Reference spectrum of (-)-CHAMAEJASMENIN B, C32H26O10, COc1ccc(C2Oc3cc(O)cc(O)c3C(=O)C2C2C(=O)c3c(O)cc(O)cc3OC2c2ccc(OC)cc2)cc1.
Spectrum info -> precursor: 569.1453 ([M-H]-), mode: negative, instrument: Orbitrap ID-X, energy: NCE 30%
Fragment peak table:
125.0235 999; 443.1123 86; 151.0027 75; 325.0704 63; 322.0471 48; 373.1431 24
